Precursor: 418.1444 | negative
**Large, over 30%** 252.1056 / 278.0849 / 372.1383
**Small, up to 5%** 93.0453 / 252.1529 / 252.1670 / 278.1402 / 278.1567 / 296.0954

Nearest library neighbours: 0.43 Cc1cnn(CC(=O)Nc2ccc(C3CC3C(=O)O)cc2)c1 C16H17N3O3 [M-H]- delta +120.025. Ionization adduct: [M+HCOO]-. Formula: C19H23N3O3S. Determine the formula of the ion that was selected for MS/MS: C20H24N3O5S-. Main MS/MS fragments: 372.1383 C19H22N3O3S-, 278.0849 C14H16NO3S-, 252.1056 C13H18NO2S-, 93.0453 C5H5N2-. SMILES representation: O=C(Nc1cccnc1)Nc1cccc(CS(=O)(=O)C2CCCCC2)c1. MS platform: Orbitrap ID-X. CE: NCE 20%.
